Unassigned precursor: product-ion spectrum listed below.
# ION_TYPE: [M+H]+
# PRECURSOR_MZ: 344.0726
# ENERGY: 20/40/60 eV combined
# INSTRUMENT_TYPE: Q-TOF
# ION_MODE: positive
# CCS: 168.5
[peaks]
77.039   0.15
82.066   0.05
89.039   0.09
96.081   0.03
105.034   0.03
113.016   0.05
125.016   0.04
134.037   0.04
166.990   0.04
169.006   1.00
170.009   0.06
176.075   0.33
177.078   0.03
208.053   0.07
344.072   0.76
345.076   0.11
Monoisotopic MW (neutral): 343.0645
Elemental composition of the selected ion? C15H19ClNO4S+
What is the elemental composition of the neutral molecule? C15H18ClNO4S
Structure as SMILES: O=C(O)c1cccc(Cl)c1CN(C1CC1)C1CCS(=O)(=O)C1
